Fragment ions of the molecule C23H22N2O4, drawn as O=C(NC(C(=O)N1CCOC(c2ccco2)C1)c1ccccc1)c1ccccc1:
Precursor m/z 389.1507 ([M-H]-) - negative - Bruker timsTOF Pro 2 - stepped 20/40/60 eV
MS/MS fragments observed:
Mz:236.072; h:1000; assignment:C15H10NO2-
Mz:389.151; h:381; assignment:C23H21N2O4-
Mz:192.082; h:309; assignment:C14H10N-
Mz:210.092; h:276; assignment:C14H12NO-
Mz:208.077; h:32; assignment:C14H10NO-
Mz:102.035; h:29; assignment:C7H4N-
